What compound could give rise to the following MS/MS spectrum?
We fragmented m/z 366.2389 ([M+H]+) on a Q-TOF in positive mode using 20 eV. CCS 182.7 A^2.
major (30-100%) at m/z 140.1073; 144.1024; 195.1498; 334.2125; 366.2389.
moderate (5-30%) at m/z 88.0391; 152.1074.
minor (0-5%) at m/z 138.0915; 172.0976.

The [M+H]+ assignment implies a neutral mass of 366.2389 - 1.0073 = 365.2316 Da.
Filtering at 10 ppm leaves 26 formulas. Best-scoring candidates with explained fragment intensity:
C19H31N3O4 +0.5 ppm, 100%
C12H31N9O2S -1.4 ppm, 100%
C13H32N7O3P +3.3 ppm, 100%
C12H28FN9O3 +4.7 ppm, 100%
C17H30F3N3O2 +7.2 ppm, 99%
Coverage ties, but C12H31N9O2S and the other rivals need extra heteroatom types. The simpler C19H31N3O4 is right (+0.5 ppm; RDBE 6).
So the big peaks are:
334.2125 C18H28N3O3+, loss of methanol (CH4O)
195.1498 C11H19N2O+, loss of C8H13NO3
152.1074 C9H14NO+, loss of C10H18N2O3
144.1024 C7H14NO2+, loss of C12H18N2O2
140.1073 C8H14NO+, loss of C11H18N2O3
Assign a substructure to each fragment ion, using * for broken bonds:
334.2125 *C(=O)NC(CC(C)C)C(=O)N1CCC2C(CCC(=O)N2C2CC2)C1
195.1498 *N1CCC2C(CCC(=O)N2C2CC2)C1
144.1024 *C(CC(C)C)NC(=O)OC
Answer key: methyl N-[1-(1-cyclopropyl-2-oxo-decahydro-1,6-naphthyridin-6-yl)-4-methyl-1-oxopentan-2-yl]carbamate (C19H31N3O4); SMILES COC(=O)NC(CC(C)C)C(=O)N1CCC2C(CCC(=O)N2C2CC2)C1
